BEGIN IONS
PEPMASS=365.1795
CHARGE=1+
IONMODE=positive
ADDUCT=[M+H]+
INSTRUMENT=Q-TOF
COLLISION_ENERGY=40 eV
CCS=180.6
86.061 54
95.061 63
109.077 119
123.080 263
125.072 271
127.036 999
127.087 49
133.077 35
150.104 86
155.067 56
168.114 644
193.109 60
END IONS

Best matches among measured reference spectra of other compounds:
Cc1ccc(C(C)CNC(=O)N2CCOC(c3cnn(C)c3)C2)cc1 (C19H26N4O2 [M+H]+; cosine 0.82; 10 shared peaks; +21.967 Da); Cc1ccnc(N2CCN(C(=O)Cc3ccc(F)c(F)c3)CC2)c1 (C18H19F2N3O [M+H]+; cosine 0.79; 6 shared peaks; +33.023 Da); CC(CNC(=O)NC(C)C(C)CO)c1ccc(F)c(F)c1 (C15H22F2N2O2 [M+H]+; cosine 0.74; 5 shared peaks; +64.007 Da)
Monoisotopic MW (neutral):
364.1711
Possible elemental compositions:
C18H22F2N4O2 (+3.1 ppm), C18H31ClFO2P (-3.3 ppm), C12H24N6O7 (+4.3 ppm), C15H26F2N4O2S (-6.1 ppm), C19H34Cl2S (-9.9 ppm); 65 CHNOPSFCl formulas within 10 ppm
Q: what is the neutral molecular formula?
C18H22F2N4O2
Which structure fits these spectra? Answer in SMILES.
CCC(NC(=O)N1CCOC(c2cnn(C)c2)C1)c1ccc(F)cc1F
